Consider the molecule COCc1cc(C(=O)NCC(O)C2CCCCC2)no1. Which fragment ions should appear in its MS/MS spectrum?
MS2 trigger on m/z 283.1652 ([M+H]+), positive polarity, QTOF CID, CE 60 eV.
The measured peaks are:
-----
mz:67.0539; h:141; annotation:C5H7+
mz:79.0551; h:251; annotation:C6H7+
mz:81.0693; h:262
mz:83.0854; h:156; annotation:C6H11+
mz:94.0765; h:78
mz:107.0863; h:145; annotation:C8H11+
mz:140.0354; h:1000; annotation:C6H6NO3+
mz:141.0305; h:67; annotation:C5H5N2O3+
-----
CCS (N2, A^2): 169.2
